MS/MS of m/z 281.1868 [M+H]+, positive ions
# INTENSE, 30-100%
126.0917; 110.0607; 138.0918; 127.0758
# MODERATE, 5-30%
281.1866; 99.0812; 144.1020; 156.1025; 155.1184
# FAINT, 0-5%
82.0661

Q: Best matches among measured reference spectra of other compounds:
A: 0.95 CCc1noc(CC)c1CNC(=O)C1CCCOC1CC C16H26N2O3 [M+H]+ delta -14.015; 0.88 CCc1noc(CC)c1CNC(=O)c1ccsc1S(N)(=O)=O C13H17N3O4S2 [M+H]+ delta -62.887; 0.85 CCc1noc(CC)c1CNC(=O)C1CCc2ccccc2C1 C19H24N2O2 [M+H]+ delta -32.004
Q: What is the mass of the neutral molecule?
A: 280.1787
Q: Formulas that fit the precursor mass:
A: C15H24N2O3 (+3.0 ppm), C9H25N6O2P (+6.6 ppm), C15H24F4 (-6.7 ppm), C12H28N2O3S (-9.1 ppm); 14 CHNOPSFCl formulas within 10 ppm
Q: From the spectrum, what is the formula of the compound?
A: C15H24N2O3
Q: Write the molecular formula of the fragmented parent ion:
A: C15H25N2O3+
Q: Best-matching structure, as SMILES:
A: CCc1noc(CC)c1CNC(=O)C1CCCOC1C
Q: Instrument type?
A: Bruker timsTOF Pro 2
Q: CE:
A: 20 eV
Q: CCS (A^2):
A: 169.1
